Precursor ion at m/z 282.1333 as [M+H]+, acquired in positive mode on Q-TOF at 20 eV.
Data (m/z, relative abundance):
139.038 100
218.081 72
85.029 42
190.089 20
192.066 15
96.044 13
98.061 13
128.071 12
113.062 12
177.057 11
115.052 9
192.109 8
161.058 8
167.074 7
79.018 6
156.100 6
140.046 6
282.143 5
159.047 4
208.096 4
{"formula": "C14H19NO5", "smiles": "Cc1oc(CN(C)C(=O)C2CC2OCC)cc1C(=O)O"}
